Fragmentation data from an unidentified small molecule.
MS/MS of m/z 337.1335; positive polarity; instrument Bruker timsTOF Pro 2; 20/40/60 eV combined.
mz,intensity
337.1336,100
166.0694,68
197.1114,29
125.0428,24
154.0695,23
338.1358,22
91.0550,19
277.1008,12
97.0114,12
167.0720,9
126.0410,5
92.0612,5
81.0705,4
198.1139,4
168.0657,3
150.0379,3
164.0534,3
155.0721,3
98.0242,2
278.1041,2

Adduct [M+H]+ -> M = 337.1335 - 1.0073 = 336.1262 Da
formula_candidates=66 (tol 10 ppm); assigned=C15H20N4O3S; error=+1.8 ppm; rdbe=8
Annotated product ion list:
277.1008 C14H17N2O2S+, loss of CH4N2O
197.1114 C10H17N2S+, loss of C5H4N2O3
166.0694 C9H12NS+, loss of C6H9N3O3
154.0695 C8H12NS+, loss of C7H9N3O3
126.0410 C5H6N2O2+, loss of C10H15N2OS
125.0428 C7H9S+, loss of C8H12N4O3
97.0114 C5H5S+, loss of C10H16N4O3
Which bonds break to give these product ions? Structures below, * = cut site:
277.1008 *C(=O)C(*)CC(=O)N(C)CC1CCCc2sc(C)nc21
197.1114 *N(C)CC1CCCc2sc(C)nc21
166.0694 *CC1CCCc2sc(C)nc21
154.0695 *C1CCCc2sc(C)nc21
Solution: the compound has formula C15H20N4O3S and SMILES Cc1nc2c(s1)CCCC2CN(C)C(=O)CC1NC(=O)NC1=O.
